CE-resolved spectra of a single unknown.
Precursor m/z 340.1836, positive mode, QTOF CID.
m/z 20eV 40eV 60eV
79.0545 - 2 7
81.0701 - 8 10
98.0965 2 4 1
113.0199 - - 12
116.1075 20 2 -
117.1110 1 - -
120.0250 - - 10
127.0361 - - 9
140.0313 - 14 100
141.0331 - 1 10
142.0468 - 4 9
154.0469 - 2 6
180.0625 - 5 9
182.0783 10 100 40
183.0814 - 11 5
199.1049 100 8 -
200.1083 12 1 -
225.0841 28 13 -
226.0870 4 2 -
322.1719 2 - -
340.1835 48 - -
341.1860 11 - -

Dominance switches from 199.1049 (C10H13F2N2+) to 140.0313 (C7H4F2N+) across the collision energy range.
1. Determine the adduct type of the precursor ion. [M+H]+
2. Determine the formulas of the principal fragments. 225.0841 C11H11F2N2O+, 199.1049 C10H13F2N2+, 182.0783 C10H10F2N+, 140.0313 C7H4F2N+, 116.1075 C6H14NO+, 113.0199 C6H3F2+, 81.0701 C6H9+
3. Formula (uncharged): C17H23F2N3O2
4. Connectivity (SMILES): O=C(NCC1CCCC1O)NC1CCN(c2ccc(F)cc2F)C1
